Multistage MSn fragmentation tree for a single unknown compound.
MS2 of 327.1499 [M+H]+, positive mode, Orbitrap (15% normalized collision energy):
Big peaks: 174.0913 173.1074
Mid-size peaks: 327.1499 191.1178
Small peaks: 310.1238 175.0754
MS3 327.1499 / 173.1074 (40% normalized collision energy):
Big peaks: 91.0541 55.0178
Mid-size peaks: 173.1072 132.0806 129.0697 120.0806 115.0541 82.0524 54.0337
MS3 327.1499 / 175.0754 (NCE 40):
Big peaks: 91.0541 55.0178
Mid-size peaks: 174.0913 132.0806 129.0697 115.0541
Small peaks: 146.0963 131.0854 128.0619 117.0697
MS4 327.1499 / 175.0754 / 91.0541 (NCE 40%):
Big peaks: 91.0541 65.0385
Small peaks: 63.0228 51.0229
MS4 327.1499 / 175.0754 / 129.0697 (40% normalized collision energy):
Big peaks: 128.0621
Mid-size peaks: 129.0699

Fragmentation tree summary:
C19H20FN2O2+, minus C8H7FO2 gives C11H13N2+
1. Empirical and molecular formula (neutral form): C19H19FN2O2
2. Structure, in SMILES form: O=C(Cc1cccc(F)c1)NC1CCC(=O)NC1c1ccccc1
